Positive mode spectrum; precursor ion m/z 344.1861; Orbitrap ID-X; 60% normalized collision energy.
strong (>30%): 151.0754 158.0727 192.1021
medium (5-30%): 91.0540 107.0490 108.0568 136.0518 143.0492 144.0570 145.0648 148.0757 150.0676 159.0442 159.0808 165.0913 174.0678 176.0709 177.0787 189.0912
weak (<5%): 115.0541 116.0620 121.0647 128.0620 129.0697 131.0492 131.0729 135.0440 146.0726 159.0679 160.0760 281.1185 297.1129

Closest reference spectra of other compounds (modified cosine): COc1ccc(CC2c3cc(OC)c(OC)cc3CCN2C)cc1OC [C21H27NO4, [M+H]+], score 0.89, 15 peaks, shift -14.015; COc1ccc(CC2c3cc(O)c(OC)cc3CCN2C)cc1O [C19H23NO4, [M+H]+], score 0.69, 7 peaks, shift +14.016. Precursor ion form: [M+H]+. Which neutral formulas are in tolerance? C13H25N7O2S (-0.6 ppm), C20H25NO4 (+1.4 ppm), C21H21N5 (-2.5 ppm), C10H26FN7O3S (-4.0 ppm); 17 CHNOPSFCl formulas within 5 ppm. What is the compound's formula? C20H25NO4. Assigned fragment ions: 192.1021 C11H14NO2+; 177.0787 C10H11NO2+; 174.0678 C11H10O2+; 158.0727 C11H10O+; 151.0754 C9H11O2+. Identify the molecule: Tetrahydropapaverine. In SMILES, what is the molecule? COc1ccc(CC2NCCc3cc(OC)c(OC)cc32)cc1OC.
